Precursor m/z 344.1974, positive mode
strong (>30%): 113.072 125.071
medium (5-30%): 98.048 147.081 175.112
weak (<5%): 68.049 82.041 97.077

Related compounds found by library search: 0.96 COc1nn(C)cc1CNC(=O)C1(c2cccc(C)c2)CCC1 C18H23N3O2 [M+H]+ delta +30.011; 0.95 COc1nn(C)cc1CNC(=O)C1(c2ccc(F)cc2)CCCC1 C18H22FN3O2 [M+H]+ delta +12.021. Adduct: [M+H]+. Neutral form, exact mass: 343.1896. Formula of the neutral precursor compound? C19H25N3O3. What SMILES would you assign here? COc1cc(C2(C(=O)NCc3cn(C)nc3OC)CCC2)ccc1C. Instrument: Bruker timsTOF Pro 2. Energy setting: stepped 20/40/60 eV. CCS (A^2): 186.9.
